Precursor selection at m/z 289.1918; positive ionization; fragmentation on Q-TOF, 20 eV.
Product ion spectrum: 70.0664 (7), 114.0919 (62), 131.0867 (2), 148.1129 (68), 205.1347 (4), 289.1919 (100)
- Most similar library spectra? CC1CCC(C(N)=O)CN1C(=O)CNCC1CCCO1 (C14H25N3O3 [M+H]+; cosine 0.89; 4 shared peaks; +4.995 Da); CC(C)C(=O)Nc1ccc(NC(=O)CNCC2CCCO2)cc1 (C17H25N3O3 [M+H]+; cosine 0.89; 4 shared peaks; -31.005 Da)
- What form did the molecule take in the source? [M+H]+
- Best-fit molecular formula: C17H24N2O2
- Exercise: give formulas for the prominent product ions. 205.1347 C12H17N2O+; 148.1129 C10H14N+; 114.0919 C6H12NO+; 70.0664 C4H8N+
- Functional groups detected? amide; secondary amine; benzene ring
- SMILES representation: CC1c2ccccc2CCN1C(=O)CNCC1CCCO1
